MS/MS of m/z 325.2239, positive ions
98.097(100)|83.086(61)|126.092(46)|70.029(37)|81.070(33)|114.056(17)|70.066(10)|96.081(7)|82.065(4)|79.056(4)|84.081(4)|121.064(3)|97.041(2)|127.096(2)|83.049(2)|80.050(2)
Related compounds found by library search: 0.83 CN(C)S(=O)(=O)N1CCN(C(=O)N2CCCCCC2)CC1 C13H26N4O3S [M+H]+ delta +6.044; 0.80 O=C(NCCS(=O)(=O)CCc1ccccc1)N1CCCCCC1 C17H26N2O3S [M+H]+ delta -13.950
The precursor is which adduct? [M+H]+
Monoisotopic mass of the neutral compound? 324.2161
Possible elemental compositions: C16H28N4O3 (+1.5 ppm), C14H25FN8 (-6.2 ppm), C13H32N4O3S (-8.9 ppm), C12H24N10O (+9.8 ppm); 18 CHNOPSFCl formulas within 10 ppm
Chemical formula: C16H28N4O3
Peak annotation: 126.092 C7H12NO+; 98.097 C6H12N+; 83.086 C6H11+
Propose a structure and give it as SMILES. O=C(N1CCCCCC1)N1CCN(C(=O)N2CCOCC2)CC1
Instrument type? Bruker timsTOF Pro 2
Energy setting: 60 eV
CCS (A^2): 175.2
